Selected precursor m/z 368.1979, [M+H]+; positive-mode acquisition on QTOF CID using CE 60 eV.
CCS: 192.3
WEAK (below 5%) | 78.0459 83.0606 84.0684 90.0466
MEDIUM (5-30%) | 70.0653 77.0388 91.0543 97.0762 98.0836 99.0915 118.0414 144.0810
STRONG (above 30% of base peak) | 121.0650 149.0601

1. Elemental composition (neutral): C21H25N3O3
2. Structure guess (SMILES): C1CN(CC(=O)Nc2ccccc2)CCN1Cc1ccc(C(=O)OC)cc1
